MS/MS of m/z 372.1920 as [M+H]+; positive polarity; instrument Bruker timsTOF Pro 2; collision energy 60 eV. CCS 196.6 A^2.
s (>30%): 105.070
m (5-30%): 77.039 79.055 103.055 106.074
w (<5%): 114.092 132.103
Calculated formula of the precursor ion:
C20H26N3O4+
What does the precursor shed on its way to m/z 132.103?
C14H12N2O2
Provide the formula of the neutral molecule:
C20H25N3O4
Substructure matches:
alcohol; urea; benzene ring; pyridine; morpholine
Proposed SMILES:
Cc1ccc(Cn2cccc(NC(=O)N3CC(C)OC(CO)C3)c2=O)cc1
